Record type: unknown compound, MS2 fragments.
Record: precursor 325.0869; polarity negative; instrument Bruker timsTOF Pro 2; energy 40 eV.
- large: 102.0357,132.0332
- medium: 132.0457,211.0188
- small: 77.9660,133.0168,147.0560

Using [M-H]-, the arithmetic 325.0869 + 1.0073 gives 326.0942 Da for M.
75 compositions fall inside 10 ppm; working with C14H18N2O5S (+1.6 ppm; RDBE 7).
How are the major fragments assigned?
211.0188 C8H7N2O3S-, loss of C6H10O2
132.0457 C8H6NO-, loss of C6H11NO4S
102.0357 C7H4N-, loss of C7H13NO5S
77.9660 NO2S-, loss of C14H17NO3
Give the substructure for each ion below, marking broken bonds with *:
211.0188 *NS(=O)(=O)c1ccc(C#N)cc1OC
132.0457 *c1ccc(C#N)cc1OC
102.0357 *c1ccc(C#N)cc1*
77.9660 *NS(*)(=O)=O
The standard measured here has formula C14H18N2O5S and structure CCC(C)C(NS(=O)(=O)c1ccc(C#N)cc1OC)C(=O)O.
